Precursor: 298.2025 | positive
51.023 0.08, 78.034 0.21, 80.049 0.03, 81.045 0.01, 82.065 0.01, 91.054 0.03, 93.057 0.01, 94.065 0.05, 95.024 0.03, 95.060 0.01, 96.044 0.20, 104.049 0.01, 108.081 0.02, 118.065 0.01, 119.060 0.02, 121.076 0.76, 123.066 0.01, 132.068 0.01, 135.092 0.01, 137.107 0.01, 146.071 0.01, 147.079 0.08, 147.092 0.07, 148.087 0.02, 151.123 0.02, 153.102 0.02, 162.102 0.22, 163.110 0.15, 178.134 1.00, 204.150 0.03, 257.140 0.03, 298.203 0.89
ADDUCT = [M+H]+
CANDIDATE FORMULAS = C13H28FNO5 (+0.2 ppm), C17H23N5 (-0.4 ppm), C9H27N7O2S (+1.8 ppm), C14H24FN5O (-4.3 ppm), C14H29F2NOS (+4.8 ppm); 6 CHNOPSFCl formulas within 5 ppm
FORMULA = C17H23N5
FRAGMENTS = 178.134 C10H16N3+, 163.110 C9H13N3+, 162.102 C9H12N3+, 147.092 C9H11N2+, 147.079 C8H9N3+, 121.076 C7H9N2+, 78.034 C5H4N+, 51.023 C4H3+
RDBE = 9
SMILES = CCc1cc(CC)nc(N2CCN(c3ccccn3)CC2)n1
INSTRUMENT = Orbitrap ID-X, MSn scans merged into one pseudo-MS2
COLLISION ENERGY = NCE 15/20/30/40/60 merged
